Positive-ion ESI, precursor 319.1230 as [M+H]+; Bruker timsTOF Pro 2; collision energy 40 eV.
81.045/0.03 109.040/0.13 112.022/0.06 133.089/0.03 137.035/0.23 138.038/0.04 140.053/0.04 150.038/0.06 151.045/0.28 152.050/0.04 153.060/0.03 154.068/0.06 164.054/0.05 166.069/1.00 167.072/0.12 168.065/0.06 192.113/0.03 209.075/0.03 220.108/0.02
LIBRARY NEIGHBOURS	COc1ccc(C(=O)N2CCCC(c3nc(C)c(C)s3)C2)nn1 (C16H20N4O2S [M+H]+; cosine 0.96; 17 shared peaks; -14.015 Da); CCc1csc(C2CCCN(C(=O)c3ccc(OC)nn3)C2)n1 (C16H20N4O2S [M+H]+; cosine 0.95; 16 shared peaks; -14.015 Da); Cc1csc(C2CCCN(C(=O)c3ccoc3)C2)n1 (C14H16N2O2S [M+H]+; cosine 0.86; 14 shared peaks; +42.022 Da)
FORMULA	C15H18N4O2S
PRECURSOR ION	C15H19N4O2S+
SMILES	COc1ccc(C(=O)N2CCCC(c3nc(C)cs3)C2)nn1
NAME	3-methoxy-6-[3-(4-methyl-1,3-thiazol-2-yl)piperidine-1-carbonyl]pyridazine
